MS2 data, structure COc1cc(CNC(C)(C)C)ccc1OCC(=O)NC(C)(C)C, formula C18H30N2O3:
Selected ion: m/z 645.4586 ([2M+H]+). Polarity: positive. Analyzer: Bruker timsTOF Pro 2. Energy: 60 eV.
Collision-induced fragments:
strong (>30%): 114.092 250.144
medium (5-30%): 72.082 97.066 194.081
weak (<5%): 69.069 71.087 137.062 194.086
CCS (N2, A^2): 260.2
